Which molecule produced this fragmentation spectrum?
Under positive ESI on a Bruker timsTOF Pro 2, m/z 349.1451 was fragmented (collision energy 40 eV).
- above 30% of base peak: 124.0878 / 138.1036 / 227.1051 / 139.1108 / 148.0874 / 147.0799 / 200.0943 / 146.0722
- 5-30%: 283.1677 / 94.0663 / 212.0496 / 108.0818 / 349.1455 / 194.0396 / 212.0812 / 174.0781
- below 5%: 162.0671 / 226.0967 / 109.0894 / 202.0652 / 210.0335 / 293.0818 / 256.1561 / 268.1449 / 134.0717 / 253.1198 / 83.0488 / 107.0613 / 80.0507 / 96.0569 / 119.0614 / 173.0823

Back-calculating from [M+H]+, 349.1451 - 1.0073 yields a neutral mass of 348.1378 Da.
Filtering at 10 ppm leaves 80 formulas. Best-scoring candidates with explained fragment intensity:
C15H17F5N4 +1.4 ppm, 94%
C13H25N4O3PS -1.9 ppm, 97%
C15H20N6O2S +2.8 ppm, 100%
C13H22FN4O4P +4.5 ppm, 95%
Given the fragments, C15H20N6O2S is the most plausible formula (+2.8 ppm; RDBE 9).
Formulas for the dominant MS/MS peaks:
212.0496 C8H10N3O2S+, loss of C7H11N3
148.0874 C8H10N3+, loss of C7H11N3O2S
146.0722 C8H8N3+, loss of C7H13N3O2S
138.1036 C7H12N3+, loss of C8H9N3O2S
124.0878 C6H10N3+, loss of C9H11N3O2S
108.0818 C7H10N+, loss of C8H11N5O2S
94.0663 C6H8N+, loss of C9H13N5O2S
Fragment-to-structure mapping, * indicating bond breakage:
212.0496 *S(=O)(=O)c1cnc2c(c1)c(C)nn2C
148.0874 *c1cnc2c(c1)c(C)nn2C
146.0722 *c1cnc2c(c1)c(C)nn2C
138.1036 *Nc1cc(C(C)(C)C)n[nH]1
Pretty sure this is Cc1nn(C)c2ncc(S(=O)(=O)Nc3cc(C(C)(C)C)n[nH]3)cc12 - formula checks out as C15H20N6O2S.
